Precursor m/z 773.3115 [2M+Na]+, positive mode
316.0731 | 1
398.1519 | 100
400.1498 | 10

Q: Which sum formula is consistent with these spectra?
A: C19H25N3O3S
Q: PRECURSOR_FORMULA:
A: C38H50N6NaO6S2+
Q: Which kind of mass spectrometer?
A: Bruker timsTOF Pro 2
Q: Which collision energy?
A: 40 eV
Q: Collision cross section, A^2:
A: 271.9
